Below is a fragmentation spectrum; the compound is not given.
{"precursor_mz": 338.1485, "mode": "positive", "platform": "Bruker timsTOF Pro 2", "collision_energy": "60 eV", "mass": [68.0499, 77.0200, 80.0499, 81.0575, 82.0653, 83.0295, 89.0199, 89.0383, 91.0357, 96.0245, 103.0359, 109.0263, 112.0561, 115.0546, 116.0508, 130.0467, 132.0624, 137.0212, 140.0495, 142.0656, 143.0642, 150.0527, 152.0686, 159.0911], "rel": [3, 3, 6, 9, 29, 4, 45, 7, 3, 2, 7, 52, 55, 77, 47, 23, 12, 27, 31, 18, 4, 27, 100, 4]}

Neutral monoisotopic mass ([M+H]+): 338.1485 - 1.0073 = 337.1412 Da
How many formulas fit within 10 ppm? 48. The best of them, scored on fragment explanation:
C12H16FN9O2 +0.4 ppm, 83%
C15H23F3NO2P -1.9 ppm, 78%
C17H18F3N3O +3.0 ppm, 99%
C10H15F4N9 +7.6 ppm, 84%
Given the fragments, C17H18F3N3O is the most plausible formula (+3.0 ppm; RDBE 9).
Breaking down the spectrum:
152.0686 C6H9F3N+, loss of C11H10N2O
150.0527 C6H7F3N+, loss of C11H12N2O
140.0495 C10H6N+, loss of C7H13F3N2O
137.0212 C5H4F3O+, loss of C12H15N3
115.0546 C9H7+, loss of C8H12F3N3O
112.0561 C6H7FN+, loss of C11H12F2N2O
109.0263 C4H4F3+, loss of C13H15N3O
89.0199 C4H3F2+, loss of C13H16FN3O
82.0653 C5H8N+, loss of C12H11F3N2O
Putative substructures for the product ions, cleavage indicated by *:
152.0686 *C1CN(C)CC1C(F)(F)F
150.0527 *C1CN(C)CC1C(F)(F)F
140.0495 *C1(c2cccc(C#N)c2)CC1
115.0546 *c1cccc(C2(*)CC2)c1
The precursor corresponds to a C17H18F3N3O species with structure CN1CC(C(=O)NC2(c3cccc(C#N)c3)CC2)C(C(F)(F)F)C1.
Note: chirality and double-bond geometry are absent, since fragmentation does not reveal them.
